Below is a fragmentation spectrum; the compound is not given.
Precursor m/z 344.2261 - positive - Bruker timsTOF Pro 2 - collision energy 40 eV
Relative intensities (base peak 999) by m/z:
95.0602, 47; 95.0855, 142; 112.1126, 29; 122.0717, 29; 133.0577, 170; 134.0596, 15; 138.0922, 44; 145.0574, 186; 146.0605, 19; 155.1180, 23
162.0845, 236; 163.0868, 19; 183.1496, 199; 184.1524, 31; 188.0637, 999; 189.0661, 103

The [M+H]+ assignment implies a neutral mass of 344.2261 - 1.0073 = 343.2188 Da.
The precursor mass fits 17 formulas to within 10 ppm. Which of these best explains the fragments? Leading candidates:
C18H31ClFN3 -0.7 ppm, 58%
C16H27F2N5O +1.3 ppm, 95%
C10H29N7O6 +2.6 ppm, 44%
C19H26FN5 +4.7 ppm, 80%
C14H29N7OS +9.9 ppm, 50%
Anyone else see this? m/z 145.0574 fits C6H7F2N2+ from C16H27F2N5O but nothing from C19H26FN5.
best_formula=C16H27F2N5O ppm_error=+1.3 rdbe=5
Peak-by-peak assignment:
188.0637 C7H8F2N3O+, loss of C9H20N2
183.1496 C10H19N2O+, loss of C6H9F2N3
162.0845 C6H10F2N3+, loss of C10H18N2O
145.0574 C6H7F2N2+, loss of C10H21N3O
138.0922 C8H12NO+, loss of C8H16F2N4
133.0577 C5H7F2N2+, loss of C11H21N3O
95.0855 C7H11+, loss of C9H17F2N5O
95.0602 C5H7N2+, loss of C11H21F2N3O
In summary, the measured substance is CN(C)C1(CNC(=O)NCCc2nccn2C(F)F)CCCCC1, of composition C16H27F2N5O.
